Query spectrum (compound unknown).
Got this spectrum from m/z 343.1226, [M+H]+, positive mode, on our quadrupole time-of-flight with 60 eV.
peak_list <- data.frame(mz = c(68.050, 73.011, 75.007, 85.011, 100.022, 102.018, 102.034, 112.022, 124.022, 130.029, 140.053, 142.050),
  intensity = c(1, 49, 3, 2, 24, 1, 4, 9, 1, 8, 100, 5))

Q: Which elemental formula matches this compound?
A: C17H18N4O2S
Q: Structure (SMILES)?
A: c1(C(=O)NCC(=O)NC(C)(C)c2ncc(C)s2)ccc(C#N)cc1
Q: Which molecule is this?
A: 2-[(4-cyanophenyl)formamido]-N-[2-(5-methyl-1,3-thiazol-2-yl)propan-2-yl]acetamide
